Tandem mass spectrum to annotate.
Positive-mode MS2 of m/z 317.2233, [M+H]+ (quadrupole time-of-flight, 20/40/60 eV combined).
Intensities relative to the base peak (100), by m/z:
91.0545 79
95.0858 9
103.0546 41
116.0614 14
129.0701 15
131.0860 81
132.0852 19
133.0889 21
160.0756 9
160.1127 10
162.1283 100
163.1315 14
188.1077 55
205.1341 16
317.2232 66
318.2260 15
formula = C19H28N2O2
smiles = CN(CC1(c2ccccc2)CC1)C(=O)NC1CCCC1CCO
